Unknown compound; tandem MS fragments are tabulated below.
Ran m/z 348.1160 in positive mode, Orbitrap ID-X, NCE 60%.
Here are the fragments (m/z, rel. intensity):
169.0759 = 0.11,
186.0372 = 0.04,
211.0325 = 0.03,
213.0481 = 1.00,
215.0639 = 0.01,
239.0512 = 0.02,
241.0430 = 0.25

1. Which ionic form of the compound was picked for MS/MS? [M+H]+
2. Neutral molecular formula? C20H17N3OS
3. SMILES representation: Cc1cccc2cc3c(N)c(C(=O)NCc4ccccc4)sc3nc12
